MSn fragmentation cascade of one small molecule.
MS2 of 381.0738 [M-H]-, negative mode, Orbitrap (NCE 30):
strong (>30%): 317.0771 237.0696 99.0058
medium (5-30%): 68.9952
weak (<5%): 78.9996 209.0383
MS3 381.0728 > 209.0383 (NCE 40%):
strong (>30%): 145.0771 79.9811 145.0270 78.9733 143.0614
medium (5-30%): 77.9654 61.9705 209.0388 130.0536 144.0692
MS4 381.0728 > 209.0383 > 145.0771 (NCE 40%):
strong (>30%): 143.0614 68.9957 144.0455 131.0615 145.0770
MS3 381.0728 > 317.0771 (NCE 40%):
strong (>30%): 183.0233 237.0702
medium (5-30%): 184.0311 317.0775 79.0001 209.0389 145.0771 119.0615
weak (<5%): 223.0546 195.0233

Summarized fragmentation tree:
C14H16F3N2O5S- -(CHFO2)-> C13H15F2N2O3S-
Question: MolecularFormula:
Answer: C14H17F3N2O5S
Question: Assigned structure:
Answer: S(N)(=O)(=O)c1ccc(N2CCCC(OCC(F)(F)F)C2)c(C(=O)O)c1
Question: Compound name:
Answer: 5-sulfamoyl-2-[3-(2,2,2-trifluoroethoxy)piperidin-1-yl]benzoic acid
